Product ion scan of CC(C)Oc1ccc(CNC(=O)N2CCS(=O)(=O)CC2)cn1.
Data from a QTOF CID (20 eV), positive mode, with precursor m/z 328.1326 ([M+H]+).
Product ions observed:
high [>30%]	286.086 [C11H16N3O4S+]
mid [5-30%]	96.045 [C5H6NO+], 108.045 [C6H6NO+], 151.051 [C7H7N2O2+], 328.133 [C14H22N3O4S+]
low [<5%]	136.043 [C4H10NO2S+]
